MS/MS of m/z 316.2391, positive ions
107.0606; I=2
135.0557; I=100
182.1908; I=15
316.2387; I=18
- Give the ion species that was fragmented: [M+H]+
- Formulas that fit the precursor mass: C19H29N3O (+2.4 ppm), C17H34NO2P (-2.8 ppm), C18H34ClNO (-3.4 ppm), C9H27F2N9O (+3.7 ppm), C14H29F4N3 (+6.5 ppm); 8 CHNOPSFCl formulas within 10 ppm
- From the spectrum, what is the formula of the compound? C19H29N3O
- SMILES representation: O=C(CCc1cnccn1)N1CCCC1CCC1CCCCC1
- MS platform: Bruker timsTOF Pro 2
- Collision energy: 20 eV
- CCS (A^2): 185.7
